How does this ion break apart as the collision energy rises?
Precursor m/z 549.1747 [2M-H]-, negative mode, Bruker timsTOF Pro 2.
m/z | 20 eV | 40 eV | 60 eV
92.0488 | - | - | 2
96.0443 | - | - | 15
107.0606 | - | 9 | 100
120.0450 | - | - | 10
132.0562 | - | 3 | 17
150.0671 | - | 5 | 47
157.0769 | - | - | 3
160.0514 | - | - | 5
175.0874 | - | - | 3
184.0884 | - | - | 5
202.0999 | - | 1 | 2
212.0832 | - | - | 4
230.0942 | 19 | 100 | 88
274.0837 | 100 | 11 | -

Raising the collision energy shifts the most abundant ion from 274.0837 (C13H12N3O4-) to 107.0606 (C6H7N2-).
1. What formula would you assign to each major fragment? 274.0837 C13H12N3O4-; 230.0942 C12H12N3O2-; 150.0671 C7H8N3O-; 132.0562 C7H6N3-; 120.0450 C7H6NO-; 107.0606 C6H7N2-; 96.0443 C5H6NO-
2. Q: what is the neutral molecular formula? C13H13N3O4
3. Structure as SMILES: O=C(NCc1ccc(C(=O)O)o1)c1cc(C2CC2)[nH]n1
